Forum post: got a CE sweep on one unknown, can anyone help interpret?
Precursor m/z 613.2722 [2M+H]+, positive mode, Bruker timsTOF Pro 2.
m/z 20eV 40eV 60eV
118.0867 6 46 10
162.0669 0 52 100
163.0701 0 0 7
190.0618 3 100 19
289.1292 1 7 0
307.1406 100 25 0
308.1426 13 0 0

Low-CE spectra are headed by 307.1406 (C14H19N4O4+); high-CE spectra are headed by 162.0669 (C8H8N3O+).
fragments	307.1406 C14H19N4O4+; 190.0618 C9H8N3O2+; 162.0669 C8H8N3O+; 118.0867 C5H12NO2+
formula	C14H18N4O4
smiles	CCCN(CC(=O)O)C(=O)Cc1c(C)[nH]c2ccnn2c1=O
